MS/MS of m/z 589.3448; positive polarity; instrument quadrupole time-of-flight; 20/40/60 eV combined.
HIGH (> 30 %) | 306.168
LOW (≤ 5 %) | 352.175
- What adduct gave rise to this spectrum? [2M+Na]+
- Theoretical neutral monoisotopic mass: 283.1784
- What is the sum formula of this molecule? C15H25NO4
- Main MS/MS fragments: 306.168 C15H25NNaO4+
